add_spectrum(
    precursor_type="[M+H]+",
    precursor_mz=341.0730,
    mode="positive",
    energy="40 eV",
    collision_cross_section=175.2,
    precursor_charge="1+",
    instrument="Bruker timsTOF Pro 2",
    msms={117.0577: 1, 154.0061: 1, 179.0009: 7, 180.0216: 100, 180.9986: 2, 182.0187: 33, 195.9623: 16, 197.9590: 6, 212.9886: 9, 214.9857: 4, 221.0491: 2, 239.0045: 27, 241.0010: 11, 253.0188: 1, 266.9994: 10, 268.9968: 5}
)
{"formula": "C15H17ClN2O3S", "smiles": "CCCn1c(SC(C)C(=O)OC)nc2cc(Cl)ccc2c1=O"}
